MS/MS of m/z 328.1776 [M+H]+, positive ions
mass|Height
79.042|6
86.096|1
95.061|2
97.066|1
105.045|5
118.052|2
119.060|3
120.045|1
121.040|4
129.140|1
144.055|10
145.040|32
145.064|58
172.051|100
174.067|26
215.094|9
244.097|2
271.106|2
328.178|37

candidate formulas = C17H21N5O2 (+2.4 ppm), C17H29NOS2 (+3.9 ppm), C12H22ClN9 (+5.1 ppm), C15H20F3N5 (+9.9 ppm); 31 CHNOPSFCl formulas within 10 ppm
formula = C17H21N5O2
rdbe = 10
groups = amide; lactam; pyridine; piperazine; pyrazole
smiles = CC(C)CC1C(=O)NCCN1C(=O)c1cnn(-c2ccncc2)c1
name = 3-(2-methylpropyl)-4-[1-(pyridin-4-yl)-1H-pyrazole-4-carbonyl]piperazin-2-one
instrument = Bruker timsTOF Pro 2
collision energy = 40 eV
ccs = 186.3
